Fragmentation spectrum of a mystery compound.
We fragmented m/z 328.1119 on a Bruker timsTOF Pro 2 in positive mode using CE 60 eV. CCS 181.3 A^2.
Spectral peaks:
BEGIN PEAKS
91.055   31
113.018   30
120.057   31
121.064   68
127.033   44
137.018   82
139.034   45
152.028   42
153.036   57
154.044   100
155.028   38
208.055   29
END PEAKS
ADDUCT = [M+H]+
FORMULA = C17H17N3O2S
SMILES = Cc1ccc2c(c1)CCC(c1nc(-c3c(C)nsc3C)no1)O2
